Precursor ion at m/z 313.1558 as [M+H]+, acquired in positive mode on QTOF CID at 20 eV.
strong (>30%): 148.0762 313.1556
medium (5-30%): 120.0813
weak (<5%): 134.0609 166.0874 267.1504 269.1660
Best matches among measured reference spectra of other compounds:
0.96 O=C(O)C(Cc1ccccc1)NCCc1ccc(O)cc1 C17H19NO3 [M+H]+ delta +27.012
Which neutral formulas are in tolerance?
C18H20N2O3 (+3.6 ppm), C10H24N4O5S (+5.7 ppm), C13H29ClN2S2 (+7.9 ppm); 36 CHNOPSFCl formulas within 10 ppm
Deduce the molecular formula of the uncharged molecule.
C18H20N2O3
Identify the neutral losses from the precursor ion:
CH2O2 (formic acid (or H2O + CO)) to 267.1504
Library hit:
(2S)-2-{[3-(dimethylamino)phenyl]formamido}-3-phenylpropanoic acid
Structure, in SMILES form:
CN(C)c1cccc(C(=O)NC(Cc2ccccc2)C(=O)O)c1
